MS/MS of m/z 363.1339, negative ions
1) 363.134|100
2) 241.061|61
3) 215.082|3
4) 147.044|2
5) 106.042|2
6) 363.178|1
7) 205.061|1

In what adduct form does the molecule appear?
[M-H]-
Neutral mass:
364.1423
Molecular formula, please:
C21H20N2O4
Major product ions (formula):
241.061 C13H9N2O3-; 215.082 C12H11N2O2-
To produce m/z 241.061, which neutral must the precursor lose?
C8H10O
Q: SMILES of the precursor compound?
COc1ccc(CC(=O)Nc2cccc(C(=O)NCc3ccco3)c2)cc1
Instrument:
Orbitrap ID-X
CE:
NCE 20%
